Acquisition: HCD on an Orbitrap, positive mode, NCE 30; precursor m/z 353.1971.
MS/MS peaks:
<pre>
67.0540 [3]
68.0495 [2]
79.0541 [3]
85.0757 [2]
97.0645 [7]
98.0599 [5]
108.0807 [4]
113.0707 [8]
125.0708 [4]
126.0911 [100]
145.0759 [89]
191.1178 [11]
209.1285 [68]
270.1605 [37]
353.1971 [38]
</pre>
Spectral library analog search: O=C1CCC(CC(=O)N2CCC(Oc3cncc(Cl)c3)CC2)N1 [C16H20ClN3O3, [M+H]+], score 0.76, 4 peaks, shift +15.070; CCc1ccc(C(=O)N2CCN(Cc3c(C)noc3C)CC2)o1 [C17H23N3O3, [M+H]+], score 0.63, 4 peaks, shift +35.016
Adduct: [M+H]+
Neutral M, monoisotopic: 352.1899
Give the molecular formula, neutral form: C20H24N4O2
Assign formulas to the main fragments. 270.1605 C16H20N3O+; 209.1285 C11H17N2O2+; 191.1178 C11H15N2O+; 145.0759 C9H9N2+; 126.0911 C7H12NO+; 113.0707 C5H9N2O+; 98.0599 C5H8NO+; 97.0645 C6H9O+
Index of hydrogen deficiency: 11
Elucidated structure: Cc1cc(CNC2CC(Cn3ccnc3-c3ccccc3)CC2O)no1
